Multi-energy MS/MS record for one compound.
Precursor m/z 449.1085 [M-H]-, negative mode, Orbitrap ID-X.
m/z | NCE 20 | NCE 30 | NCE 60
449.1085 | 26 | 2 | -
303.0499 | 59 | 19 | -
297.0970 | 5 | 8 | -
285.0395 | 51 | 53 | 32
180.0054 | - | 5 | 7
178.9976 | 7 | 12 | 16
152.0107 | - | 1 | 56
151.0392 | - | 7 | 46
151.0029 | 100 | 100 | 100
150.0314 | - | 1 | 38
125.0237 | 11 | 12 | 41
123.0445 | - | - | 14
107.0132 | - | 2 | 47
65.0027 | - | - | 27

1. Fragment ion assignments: 303.0499 C15H11O7-; 285.0395 C15H9O6-; 178.9976 C8H3O5-; 152.0107 C7H4O4-; 151.0392 C8H7O3-; 151.0029 C7H3O4-; 150.0314 C8H6O3-; 125.0237 C6H5O3-
2. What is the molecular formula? C21H22O11
3. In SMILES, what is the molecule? CC1OC(OC2C(=O)c3c(O)cc(O)cc3OC2c2ccc(O)c(O)c2)C(O)C(O)C1O
